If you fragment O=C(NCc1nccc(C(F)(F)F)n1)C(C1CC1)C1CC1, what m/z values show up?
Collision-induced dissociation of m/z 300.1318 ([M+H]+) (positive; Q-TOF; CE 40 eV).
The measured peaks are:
            Ion m/z  Relative intensity               label
            204.039                 321          C7H5F3N3O+
            179.046                 154
            178.060                 241           C6H7F3N3+
            161.033                 999           C6H4F3N2+
            141.027                 286
            134.022                 300
            114.016                 202
             95.086                 598              C7H11+
